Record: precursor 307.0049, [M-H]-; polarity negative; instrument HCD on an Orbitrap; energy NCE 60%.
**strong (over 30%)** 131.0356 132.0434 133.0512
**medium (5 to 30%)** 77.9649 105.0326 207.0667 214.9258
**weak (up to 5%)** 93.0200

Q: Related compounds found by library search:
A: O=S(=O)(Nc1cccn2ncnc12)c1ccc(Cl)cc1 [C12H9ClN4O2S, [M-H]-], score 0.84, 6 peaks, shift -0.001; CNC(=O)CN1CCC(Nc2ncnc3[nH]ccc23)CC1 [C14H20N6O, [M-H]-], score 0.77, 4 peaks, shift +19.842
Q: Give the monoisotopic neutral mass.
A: 308.0135
Q: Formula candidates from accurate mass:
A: C14H10Cl2N2O2 (+0.8 ppm), C15H7F3O2S (+0.9 ppm), C7H14FO8PS (-3.0 ppm), C12H9ClN4O2S (-4.2 ppm); 45 CHNOPSFCl formulas within 5 ppm
Q: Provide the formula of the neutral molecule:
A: C12H9ClN4O2S
Q: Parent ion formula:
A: C12H8ClN4O2S-
Q: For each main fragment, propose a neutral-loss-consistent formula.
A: 133.0512 C6H5N4-, 132.0434 C6H4N4-, 131.0356 C6H3N4-, 77.9649 NO2S-
Q: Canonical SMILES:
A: O=S(=O)(Nc1cccn2ncnc12)c1ccccc1Cl
